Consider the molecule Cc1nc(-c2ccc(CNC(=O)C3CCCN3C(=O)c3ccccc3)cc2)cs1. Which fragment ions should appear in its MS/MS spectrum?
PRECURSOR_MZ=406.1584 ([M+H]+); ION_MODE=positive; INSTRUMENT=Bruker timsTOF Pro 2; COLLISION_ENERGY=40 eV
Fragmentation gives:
**W, ≤ 5 %** 77.0386 [C6H5+],147.0266,190.0496
**M, 5–30 %** 174.0921 [C11H12NO+]
**S, > 30 %** 105.0338 [C7H5O+],188.0537 [C11H10NS+]
Ion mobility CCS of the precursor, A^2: 187.2
